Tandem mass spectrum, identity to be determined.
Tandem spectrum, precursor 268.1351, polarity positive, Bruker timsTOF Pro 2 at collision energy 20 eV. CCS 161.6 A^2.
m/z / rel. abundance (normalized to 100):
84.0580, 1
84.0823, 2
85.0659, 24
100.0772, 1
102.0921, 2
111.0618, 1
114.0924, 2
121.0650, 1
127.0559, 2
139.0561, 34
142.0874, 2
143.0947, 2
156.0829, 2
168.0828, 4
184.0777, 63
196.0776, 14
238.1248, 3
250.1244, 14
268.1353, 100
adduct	[M+H]+
formula	C14H18FNO3
smiles	C(Oc1cc(C)ccc1F)C(=O)NCC1CCCO1
